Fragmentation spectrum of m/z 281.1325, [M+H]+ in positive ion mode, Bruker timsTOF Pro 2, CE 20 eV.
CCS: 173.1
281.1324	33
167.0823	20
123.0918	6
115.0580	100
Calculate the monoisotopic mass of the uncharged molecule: 280.1245
State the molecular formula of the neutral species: C14H20N2O2S
Which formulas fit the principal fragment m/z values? 167.0823 C8H11N2O2+; 123.0918 C7H11N2+; 115.0580 C6H11S+
What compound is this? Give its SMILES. CN(C)c1cc(C(=O)OCC2CCSCC2)ccn1
